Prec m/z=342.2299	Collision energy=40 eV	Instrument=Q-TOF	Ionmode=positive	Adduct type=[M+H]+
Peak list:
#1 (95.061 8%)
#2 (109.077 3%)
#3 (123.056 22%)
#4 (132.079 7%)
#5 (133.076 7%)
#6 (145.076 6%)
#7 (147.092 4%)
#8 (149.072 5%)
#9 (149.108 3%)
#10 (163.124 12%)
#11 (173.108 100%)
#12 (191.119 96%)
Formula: C19H27N5O
Smiles: Cn1cc(C(=O)N2CCCC(n3cccn3)C2)c(C2CCCCC2)n1
